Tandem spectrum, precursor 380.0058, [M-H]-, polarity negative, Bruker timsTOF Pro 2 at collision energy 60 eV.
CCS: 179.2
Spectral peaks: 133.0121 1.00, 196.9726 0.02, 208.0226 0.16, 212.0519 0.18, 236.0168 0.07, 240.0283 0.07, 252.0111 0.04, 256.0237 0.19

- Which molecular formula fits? C16H12FNO5S2
- Identify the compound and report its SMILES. COc1cc(C(=O)O)c(F)cc1NS(=O)(=O)c1csc2ccccc12
- Compound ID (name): 4-(1-benzothiophene-3-sulfonamido)-2-fluoro-5-methoxybenzoic acid
